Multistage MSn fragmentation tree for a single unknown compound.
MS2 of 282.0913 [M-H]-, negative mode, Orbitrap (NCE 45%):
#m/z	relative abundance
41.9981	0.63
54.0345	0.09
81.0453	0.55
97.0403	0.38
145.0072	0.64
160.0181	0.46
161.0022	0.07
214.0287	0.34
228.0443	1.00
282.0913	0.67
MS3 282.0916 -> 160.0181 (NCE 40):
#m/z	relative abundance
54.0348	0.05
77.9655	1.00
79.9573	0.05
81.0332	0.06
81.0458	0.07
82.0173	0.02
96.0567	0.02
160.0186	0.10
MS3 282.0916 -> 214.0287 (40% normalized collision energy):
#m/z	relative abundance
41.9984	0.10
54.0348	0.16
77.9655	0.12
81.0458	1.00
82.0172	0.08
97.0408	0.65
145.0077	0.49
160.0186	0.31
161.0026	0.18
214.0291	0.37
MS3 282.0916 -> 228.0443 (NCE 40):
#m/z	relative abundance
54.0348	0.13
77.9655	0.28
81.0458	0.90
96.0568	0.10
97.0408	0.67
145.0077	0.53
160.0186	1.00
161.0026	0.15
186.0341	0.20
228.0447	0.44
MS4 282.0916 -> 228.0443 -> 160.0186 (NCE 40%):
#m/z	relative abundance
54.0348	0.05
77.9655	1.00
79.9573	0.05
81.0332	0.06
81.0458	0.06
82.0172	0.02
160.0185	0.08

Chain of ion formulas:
C12H16N3O3S- -(C8H10O)-> C4H6N3O2S-
C12H16N3O3S- -(C5H8)-> C7H8N3O3S-
C12H16N3O3S- -(C4H6)-> C8H10N3O3S- -(C4H4O)-> C4H6N3O2S-
FORMULA	C12H17N3O3S
SMILES	CC1CC=CCC1C(=O)NS(=O)(=O)c1ccnn1C
